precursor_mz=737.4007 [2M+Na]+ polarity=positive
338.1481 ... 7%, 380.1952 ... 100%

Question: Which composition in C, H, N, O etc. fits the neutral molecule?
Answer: C20H27N3O3
Question: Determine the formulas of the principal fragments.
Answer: 380.1952 C20H27N3NaO3+; 338.1481 C17H21N3NaO3+
Question: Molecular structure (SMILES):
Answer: O=C(CCNC(=O)c1c(C)nn(Cc2ccc(C)cc2)c1C)OC(C)C
Question: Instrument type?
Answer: Bruker timsTOF Pro 2
Question: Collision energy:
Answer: 40 eV
Question: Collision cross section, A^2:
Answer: 271.8
